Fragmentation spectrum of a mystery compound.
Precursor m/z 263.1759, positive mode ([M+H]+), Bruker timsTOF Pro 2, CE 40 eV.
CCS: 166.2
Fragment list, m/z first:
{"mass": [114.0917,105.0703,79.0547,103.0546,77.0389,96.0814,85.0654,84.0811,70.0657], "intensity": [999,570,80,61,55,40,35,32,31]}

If [M+H]+ is correct, the neutral compound is 263.1759 - 1.0073 = 262.1686 Da.
Formula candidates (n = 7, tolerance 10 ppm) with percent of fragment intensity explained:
C8H22N8S -0.7 ppm, 64%
C15H22N2O2 +1.9 ppm, 100%
C12H23FN2O3 -2.5 ppm, 60%
C10H23ClN6 +5.2 ppm, 60%
C8H19FN8O +7.8 ppm, 64%
The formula C15H22N2O2 best accounts for the observed fragments, at +1.9 ppm and RDBE 6.
Sub-formulas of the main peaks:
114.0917 C6H12NO+, loss of C9H11NO
105.0703 C8H9+, loss of C7H14N2O2
103.0546 C8H7+, loss of C7H16N2O2
96.0814 C6H10N+, loss of C9H13NO2
85.0654 C5H9O+, loss of C10H14N2O
84.0811 C5H10N+, loss of C10H13NO2
79.0547 C6H7+, loss of C9H16N2O2
77.0389 C6H5+, loss of C9H18N2O2; phenyl
70.0657 C4H8N+, loss of C11H15NO2; pyrrolinium (proline/pyrrolidine immonium)
Structural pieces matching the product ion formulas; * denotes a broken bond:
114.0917 *CN1CCCC1CO
105.0703 *C(C)c1ccccc1
103.0546 *C(C)c1ccccc1
96.0814 *CC1CCCN1C*
Structure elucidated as c1ccccc1C(C)NC(=O)CN1CCCC1CO; its formula is C15H22N2O2.
